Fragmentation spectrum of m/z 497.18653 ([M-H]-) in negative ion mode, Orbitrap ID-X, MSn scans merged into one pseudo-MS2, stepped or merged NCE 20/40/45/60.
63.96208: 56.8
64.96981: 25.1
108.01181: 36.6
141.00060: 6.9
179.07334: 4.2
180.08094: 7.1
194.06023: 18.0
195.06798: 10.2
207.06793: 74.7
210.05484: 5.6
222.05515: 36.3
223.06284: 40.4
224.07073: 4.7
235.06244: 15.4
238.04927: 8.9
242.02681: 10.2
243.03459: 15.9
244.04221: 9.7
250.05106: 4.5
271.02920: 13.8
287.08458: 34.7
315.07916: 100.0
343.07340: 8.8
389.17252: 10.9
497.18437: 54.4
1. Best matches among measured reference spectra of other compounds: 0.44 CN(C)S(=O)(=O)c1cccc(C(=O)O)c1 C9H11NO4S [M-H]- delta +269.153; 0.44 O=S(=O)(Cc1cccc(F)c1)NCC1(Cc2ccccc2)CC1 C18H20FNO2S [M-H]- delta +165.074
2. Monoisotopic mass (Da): 498.1937
3. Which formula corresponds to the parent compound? C25H30N4O5S
4. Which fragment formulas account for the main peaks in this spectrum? 287.08458 C15H15N2O2S-; 108.01181 C2H6NO2S-; 64.96981 HO2S-; 63.96208 O2S-
5. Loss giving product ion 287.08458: C10H14N2O3
6. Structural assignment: CN(C)S(=O)(=O)c1ccc(C(O)=C2C(=O)C(=O)N(CCN3CCCCC3)C2c2cccnc2)cc1
